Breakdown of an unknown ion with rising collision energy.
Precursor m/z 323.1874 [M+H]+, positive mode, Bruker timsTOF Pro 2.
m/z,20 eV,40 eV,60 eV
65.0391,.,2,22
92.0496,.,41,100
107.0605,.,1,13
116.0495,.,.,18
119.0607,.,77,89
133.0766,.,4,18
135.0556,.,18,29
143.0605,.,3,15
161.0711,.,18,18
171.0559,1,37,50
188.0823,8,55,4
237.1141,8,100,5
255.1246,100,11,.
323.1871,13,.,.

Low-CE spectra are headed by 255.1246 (C14H15N4O+); high-CE spectra are headed by 92.0496 (C6H6N+).
FRAGMENTS	255.1246 C14H15N4O+, 237.1141 C14H13N4+, 161.0711 C9H9N2O+, 143.0605 C9H7N2+, 135.0556 C7H7N2O+, 133.0766 C8H9N2+, 119.0607 C7H7N2+, 116.0495 C8H6N+
FORMULA	C19H22N4O
SMILES	O=C(Nc1cccc(NC2CCCC2)c1)c1ccnc(C2CC2)n1
